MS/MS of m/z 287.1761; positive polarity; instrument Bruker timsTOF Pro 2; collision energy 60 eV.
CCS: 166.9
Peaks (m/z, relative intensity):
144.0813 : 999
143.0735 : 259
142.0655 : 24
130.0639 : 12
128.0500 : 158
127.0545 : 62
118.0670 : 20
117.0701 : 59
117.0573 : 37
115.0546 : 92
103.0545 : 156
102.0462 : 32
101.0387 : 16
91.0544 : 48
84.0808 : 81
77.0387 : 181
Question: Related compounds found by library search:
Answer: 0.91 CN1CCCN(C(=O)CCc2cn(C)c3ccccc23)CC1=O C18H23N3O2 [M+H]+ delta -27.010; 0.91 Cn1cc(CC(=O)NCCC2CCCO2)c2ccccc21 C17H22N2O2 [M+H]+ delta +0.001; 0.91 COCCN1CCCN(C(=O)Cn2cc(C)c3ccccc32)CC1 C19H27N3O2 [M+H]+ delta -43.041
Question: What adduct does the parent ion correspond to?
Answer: [M+H]+
Question: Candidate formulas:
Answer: C17H22N2O2 (+2.4 ppm), C7H23FN8OS (-4.0 ppm), C14H26ClF3 (+4.6 ppm); 16 CHNOPSFCl formulas within 10 ppm
Question: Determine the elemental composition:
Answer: C17H22N2O2
Question: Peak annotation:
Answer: 144.0813 C10H10N+; 143.0735 C10H9N+; 77.0387 C6H5+
Question: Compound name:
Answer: 1-(3-methoxypiperidin-1-yl)-2-(1-methyl-1H-indol-3-yl)ethan-1-one
Question: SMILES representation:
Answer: COC1CCCN(C(=O)Cc2cn(C)c3ccccc23)C1
